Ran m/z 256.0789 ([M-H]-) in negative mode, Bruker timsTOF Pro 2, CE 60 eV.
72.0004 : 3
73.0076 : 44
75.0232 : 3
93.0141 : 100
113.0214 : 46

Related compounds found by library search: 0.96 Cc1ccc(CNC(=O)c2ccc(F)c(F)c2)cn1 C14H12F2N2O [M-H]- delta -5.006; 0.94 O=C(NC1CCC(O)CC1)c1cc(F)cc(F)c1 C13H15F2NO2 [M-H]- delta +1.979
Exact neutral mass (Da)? 257.0863
Possible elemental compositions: C12H13F2NO3 (-0.7 ppm), C9H14F3NO4 (-5.1 ppm), C7H16FN3O4S (+6.3 ppm), C12H16FNO2S (-9.3 ppm); 19 CHNOPSFCl formulas within 10 ppm
Anyone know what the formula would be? C12H13F2NO3
Which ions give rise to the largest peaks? 113.0214 C6H3F2-; 93.0141 C6H2F-; 73.0076 C6H-; 72.0004 C6-
For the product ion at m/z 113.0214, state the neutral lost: C6H9NO3
In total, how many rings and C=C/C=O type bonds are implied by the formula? 6
SMILES: CCCN(CC(=O)O)C(=O)c1cccc(F)c1F
